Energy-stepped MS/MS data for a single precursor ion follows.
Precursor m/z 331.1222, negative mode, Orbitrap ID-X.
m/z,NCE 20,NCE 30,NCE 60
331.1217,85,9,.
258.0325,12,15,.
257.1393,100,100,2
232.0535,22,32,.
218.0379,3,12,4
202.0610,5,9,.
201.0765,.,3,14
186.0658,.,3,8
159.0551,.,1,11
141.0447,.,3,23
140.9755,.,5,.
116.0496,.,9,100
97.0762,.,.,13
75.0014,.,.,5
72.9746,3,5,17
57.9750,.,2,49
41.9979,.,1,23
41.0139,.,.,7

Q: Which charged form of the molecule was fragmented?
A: [M-H]-
Q: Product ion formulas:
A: 232.0535 C11H10N3OS-; 218.0379 C10H8N3OS-; 72.9746 C2HOS-; 57.9750 CNS-; 41.9979 CNO-
Q: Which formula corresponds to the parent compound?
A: C16H20N4O2S
Q: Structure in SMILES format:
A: CC(C)(C)NC(=O)CSc1nc(=O)c(-c2ccccc2)c(N)[nH]1
